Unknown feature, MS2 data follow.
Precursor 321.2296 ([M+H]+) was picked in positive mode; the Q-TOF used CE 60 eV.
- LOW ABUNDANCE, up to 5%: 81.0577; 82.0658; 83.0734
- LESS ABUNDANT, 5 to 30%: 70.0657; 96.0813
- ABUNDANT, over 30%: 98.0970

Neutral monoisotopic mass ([M+H]+): 321.2296 - 1.0073 = 320.2223 Da
My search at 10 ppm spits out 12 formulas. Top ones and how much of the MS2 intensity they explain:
C10H28N10S +1.3 ppm, 100%
C17H28N4O2 +3.4 ppm, 100%
C22H28N2 -9.1 ppm, 100%
Fragment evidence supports C17H28N4O2 and C22H28N2 equally; accepted formula C17H28N4O2 at +3.4 ppm with RDBE 6.
Interpreting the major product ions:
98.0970 C6H12N+, loss of C11H17N3O2
96.0813 C6H10N+, loss of C11H19N3O2
70.0657 C4H8N+, loss of C13H21N3O2
Confirmed: CC(C)c1cc(C(=O)N2CCN(C3CCCN(C)C3)CC2)no1 (C17H28N4O2).
